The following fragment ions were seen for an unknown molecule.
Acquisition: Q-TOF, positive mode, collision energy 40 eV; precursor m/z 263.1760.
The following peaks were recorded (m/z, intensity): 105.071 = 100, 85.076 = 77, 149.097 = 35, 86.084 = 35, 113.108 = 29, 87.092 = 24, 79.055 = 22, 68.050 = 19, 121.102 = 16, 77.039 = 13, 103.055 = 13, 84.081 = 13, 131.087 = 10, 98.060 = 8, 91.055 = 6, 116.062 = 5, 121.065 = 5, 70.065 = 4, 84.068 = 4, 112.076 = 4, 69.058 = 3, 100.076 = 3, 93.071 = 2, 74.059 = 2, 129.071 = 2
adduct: [M+H]+
precursor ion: C15H23N2O2+
fragments: 149.097 C10H13O+; 113.108 C6H13N2+; 105.071 C8H9+; 87.092 C4H11N2+; 86.084 C4H10N2+; 85.076 C4H9N2+; 79.055 C6H7+; 68.050 C4H6N+
diagnostic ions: 77.039 = phenyl
formula: C15H22N2O2
smiles: Cc1ccc(OC(C)C(=O)N2CCNCC2)c(C)c1
